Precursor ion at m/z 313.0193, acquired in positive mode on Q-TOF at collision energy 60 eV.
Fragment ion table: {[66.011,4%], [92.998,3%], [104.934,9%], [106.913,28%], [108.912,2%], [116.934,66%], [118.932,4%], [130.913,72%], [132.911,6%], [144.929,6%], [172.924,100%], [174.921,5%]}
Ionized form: [M+H]+
Molecular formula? C12H13BrN2O3
Identified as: (4aR,7aS)-1-(2-bromofuran-3-carbonyl)-octahydro-1H-pyrrolo[3,4-b]pyridin-5-one
Best-matching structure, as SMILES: O=C1NCC2C1CCCN2C(=O)c1ccoc1Br
